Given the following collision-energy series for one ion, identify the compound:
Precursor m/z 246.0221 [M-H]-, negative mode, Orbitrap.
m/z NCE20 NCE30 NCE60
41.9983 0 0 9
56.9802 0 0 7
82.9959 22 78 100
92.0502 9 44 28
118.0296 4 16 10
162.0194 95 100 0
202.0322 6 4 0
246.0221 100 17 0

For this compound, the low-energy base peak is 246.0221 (C12H8NO3S-) and the high-energy base peak is 82.9959 (C4H3S-).
Question: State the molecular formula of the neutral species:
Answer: C12H9NO3S
Question: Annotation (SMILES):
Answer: O=C(O)c1ccc(NC(=O)c2cccs2)cc1
